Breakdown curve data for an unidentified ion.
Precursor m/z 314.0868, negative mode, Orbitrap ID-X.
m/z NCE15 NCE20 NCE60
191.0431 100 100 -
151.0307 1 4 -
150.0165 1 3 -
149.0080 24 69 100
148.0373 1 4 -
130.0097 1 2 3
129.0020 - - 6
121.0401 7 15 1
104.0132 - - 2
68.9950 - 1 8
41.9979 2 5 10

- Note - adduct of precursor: [M-H]-
- Fragment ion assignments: 121.0401 C6H5N2O-
- Formula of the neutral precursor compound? C12H12F3N5O2
- Tentative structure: CC(C(=O)Nc1cnn(C)c1)n1nc(C(F)(F)F)ccc1=O
